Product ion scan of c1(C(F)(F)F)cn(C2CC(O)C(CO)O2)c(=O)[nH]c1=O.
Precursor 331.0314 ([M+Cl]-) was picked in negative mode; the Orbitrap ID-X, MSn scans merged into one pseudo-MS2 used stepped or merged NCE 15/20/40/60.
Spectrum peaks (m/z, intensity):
• 41.9982,774 (CNO-)
• 116.0314,30
• 159.0007,469
• 179.0067,1000
• 180.0272,54
• 252.0479,54 (C9H9F3NO4-)
• 295.0537,432 (C10H10F3N2O5-)
